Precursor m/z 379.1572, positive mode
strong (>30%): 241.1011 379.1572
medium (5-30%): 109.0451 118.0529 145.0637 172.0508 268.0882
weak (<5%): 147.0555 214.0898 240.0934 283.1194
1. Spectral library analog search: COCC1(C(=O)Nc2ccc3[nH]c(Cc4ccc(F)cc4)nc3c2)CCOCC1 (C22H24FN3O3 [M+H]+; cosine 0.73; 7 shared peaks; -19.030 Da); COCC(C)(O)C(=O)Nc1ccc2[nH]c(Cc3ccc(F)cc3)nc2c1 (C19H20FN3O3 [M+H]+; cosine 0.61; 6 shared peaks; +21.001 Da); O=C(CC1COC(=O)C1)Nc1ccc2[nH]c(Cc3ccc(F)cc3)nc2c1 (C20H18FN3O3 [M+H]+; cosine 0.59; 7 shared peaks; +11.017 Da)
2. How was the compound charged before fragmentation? [M+H]+
3. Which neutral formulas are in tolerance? C12H21F2N8O2P (+1.6 ppm), C21H19FN4O2 (+1.9 ppm), C21H28ClO2P (-4.3 ppm), C14H24F2N6S2 (+7.2 ppm), C20H27ClN2OS (-8.8 ppm); 111 CHNOPSFCl formulas within 10 ppm
4. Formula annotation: C21H19FN4O2
5. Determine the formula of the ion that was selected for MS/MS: C21H20FN4O2+
6. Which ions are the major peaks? 283.1194 C15H15N4O2+; 268.0882 C15H11FN3O+; 240.0934 C14H11FN3+; 172.0508 C9H6N3O+; 118.0529 C7H6N2+; 109.0451 C7H6F+
7. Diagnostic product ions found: 109.0451 = fluorobenzyl
8. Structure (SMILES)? N#CC1(C(=O)Nc2ccc3[nH]c(Cc4ccc(F)cc4)nc3c2)CCOCC1
9. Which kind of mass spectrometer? Bruker timsTOF Pro 2
10. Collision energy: 20/40/60 eV combined
11. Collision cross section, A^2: 204.6
